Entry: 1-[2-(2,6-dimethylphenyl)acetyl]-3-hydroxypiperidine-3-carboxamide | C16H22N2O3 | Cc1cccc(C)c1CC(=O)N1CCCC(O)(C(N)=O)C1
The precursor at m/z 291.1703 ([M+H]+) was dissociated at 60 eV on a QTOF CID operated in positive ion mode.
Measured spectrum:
MZ 119.0866; intensity 100
MZ 117.0708; intensity 14
MZ 115.0552; intensity 7
MZ 104.0620; intensity 10
MZ 103.0549; intensity 9
MZ 100.0765; intensity 22
MZ 91.0550; intensity 48
MZ 77.0391; intensity 9
